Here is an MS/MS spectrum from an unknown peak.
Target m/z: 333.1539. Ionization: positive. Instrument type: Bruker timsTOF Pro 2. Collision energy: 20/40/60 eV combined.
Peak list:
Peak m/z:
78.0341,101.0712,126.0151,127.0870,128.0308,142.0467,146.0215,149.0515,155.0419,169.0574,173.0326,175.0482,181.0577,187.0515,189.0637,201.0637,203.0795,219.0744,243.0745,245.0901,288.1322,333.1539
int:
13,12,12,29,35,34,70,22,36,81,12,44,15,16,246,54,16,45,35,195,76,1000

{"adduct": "[M+H]+", "formula": "C14H19F3N4O2", "groups": "amide; tertiary amine; aniline nitrogen; pyridine; morpholine; trifluoromethyl", "smiles": "CN(CC(N)=O)CC1CN(c2cccc(C(F)(F)F)n2)CCO1"}
